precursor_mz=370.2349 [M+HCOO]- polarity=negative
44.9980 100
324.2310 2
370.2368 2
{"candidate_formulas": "C17H31N3O3 (+0.5 ppm), C10H31N9OS (-1.6 ppm), C12H32ClN7O (+3.1 ppm), C11H32N7O2P (+3.7 ppm); 6 CHNOPSFCl formulas within 5 ppm", "formula": "C17H31N3O3", "smiles": "O=C(N1CCN(C(=O)NC2CCOC(C)(C)C2)CC1)C(C)(C)C", "instrument": "Orbitrap ID-X", "collision_energy": "15% (normalized)"}
